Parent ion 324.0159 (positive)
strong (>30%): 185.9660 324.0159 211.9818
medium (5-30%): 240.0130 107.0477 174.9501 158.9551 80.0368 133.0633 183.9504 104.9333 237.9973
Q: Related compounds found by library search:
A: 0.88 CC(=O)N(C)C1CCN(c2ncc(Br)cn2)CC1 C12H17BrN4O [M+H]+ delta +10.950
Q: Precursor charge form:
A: [M+H]+
Q: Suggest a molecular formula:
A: C13H14BrN3S
Q: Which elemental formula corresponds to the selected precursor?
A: C13H15BrN3S+
Q: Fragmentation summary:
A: 240.0130 C9H11BrN3+, 211.9818 C7H7BrN3+, 185.9660 C5H5BrN3+, 158.9551 C4H4BrN2+, 107.0477 C5H5N3+
Q: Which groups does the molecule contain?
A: piperidine; thiophene; pyrimidine; aryl bromide
Q: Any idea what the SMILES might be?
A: Brc1cnc(N2CCC(c3ccsc3)CC2)nc1
Q: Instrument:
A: Orbitrap ID-X, MSn scans merged into one pseudo-MS2
Q: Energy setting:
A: stepped or merged NCE 20/40/45/60
